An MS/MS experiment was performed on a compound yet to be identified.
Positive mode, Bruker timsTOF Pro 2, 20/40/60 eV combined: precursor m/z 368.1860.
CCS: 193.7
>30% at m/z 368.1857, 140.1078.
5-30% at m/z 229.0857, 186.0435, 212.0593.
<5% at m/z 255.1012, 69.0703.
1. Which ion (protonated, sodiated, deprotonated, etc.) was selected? [M+H]+
2. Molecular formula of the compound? C17H26ClN5O2
3. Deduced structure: COc1ncc(Cl)c(N2CCN(CCNC(=O)C3CCCC3)CC2)n1
